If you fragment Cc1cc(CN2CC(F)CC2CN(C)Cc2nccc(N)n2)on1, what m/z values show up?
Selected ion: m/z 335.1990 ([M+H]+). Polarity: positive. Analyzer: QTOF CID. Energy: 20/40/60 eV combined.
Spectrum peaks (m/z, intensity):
LARGE: 96.045 [C5H6NO+]	197.109 [C10H14FN2O+]	335.199 [C16H24FN6O+]
MEDIUM: 114.072 [C6H9FN+]
SMALL: 68.050 [C4H6N+]	94.066	128.087 [C7H11FN+]	209.120 [C10H14FN4+]
